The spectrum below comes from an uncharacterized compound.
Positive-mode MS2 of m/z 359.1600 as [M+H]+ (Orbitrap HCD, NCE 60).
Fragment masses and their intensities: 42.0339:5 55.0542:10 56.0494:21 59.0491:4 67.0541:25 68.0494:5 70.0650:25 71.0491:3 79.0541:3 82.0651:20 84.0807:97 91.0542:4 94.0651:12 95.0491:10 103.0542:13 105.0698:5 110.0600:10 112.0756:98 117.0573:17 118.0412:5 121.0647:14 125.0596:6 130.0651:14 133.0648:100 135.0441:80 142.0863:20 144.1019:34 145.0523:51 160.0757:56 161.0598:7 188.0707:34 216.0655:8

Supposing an [M+H]+ ion, M works out to 359.1600 - 1.0073 = 358.1527 Da.
Candidates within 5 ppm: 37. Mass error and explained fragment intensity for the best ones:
C17H24F2N2O2S +0.2 ppm, 100%
C19H22N2O5 -0.4 ppm, 100%
C12H22N8O3S -2.3 ppm, 99%
Candidate C19H22N2O5 preferred (-0.4 ppm, RDBE 10); candidates such as C17H24F2N2O2S achieve the same coverage only with more heteroatom kinds.
Observed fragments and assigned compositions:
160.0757 C10H10NO+, loss of C9H13NO4
145.0523 C9H7NO+, loss of C10H16NO4
135.0441 C8H7O2+, loss of C11H16N2O3
112.0756 C6H10NO+, loss of C13H13NO4
84.0807 C5H10N+, loss of C14H13NO5; tetrahydropyridinium (piperidine type)
The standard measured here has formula C19H22N2O5 and structure COC(=O)C1CCN(C(=O)Cc2cc(-c3ccc(OC)cc3)on2)CC1.
